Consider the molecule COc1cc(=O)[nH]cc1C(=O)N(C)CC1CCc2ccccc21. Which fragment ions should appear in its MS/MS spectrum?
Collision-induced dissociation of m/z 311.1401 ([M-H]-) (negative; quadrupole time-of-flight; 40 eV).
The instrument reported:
          m/z (Th)  RelativeIntensity         annotation
========================================================
          193.0618                100          C9H9N2O3-
          295.1098                 24        C17H15N2O3-
          122.0247                 23           C6H4NO2-
          137.0118                 22           C6H3NO3-
          178.0388                 22          C8H6N2O3-
          150.0194                 19           C7H4NO3-
          124.0406                 18           C6H6NO2-
          311.1398                 17        C18H19N2O3-
          109.0174                 16           C5H3NO2-
          166.0380                 13          C7H6N2O3-
          181.0623                 11          C8H9N2O3-
          165.0306                 10          C7H5N2O3-
